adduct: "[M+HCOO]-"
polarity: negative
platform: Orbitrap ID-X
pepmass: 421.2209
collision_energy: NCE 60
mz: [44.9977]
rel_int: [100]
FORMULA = C18H28N6O3
PRECURSOR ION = C19H29N6O5-
GROUPS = alcohol; secondary amine; pyrrolidine; pyrazole; pyrimidine
SMILES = Cc1nn(CCO)c(C)c1CNC1CCN(c2cc(=O)n(C)c(=O)n2C)C1
